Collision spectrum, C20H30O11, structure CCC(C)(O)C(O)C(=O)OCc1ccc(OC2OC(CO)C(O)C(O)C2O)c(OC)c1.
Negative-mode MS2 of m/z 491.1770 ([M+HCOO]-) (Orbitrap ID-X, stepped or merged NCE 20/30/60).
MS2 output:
44.9978(0.27) CHO2-
72.9928(0.04) C2HO3-
75.0084(0.12) C2H3O3-
147.0659(1.00) C6H11O4-
207.0501(0.03)
309.1175(0.02)
